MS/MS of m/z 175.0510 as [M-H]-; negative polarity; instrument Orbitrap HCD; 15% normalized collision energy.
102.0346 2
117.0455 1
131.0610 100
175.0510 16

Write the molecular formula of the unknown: C9H8N2O2. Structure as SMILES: O=C(O)Cn1ncc2ccccc21.
